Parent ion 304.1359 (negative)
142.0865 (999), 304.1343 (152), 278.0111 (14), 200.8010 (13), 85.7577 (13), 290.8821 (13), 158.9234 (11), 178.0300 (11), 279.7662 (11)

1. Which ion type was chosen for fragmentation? [M-H]-
2. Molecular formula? C17H20FNO3
3. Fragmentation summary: 142.0865 C7H12NO2-
4. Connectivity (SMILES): O=C(O)CC1CCN(C(=O)CC=Cc2ccc(F)cc2)CC1
5. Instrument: Bruker timsTOF Pro 2
6. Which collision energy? 20 eV
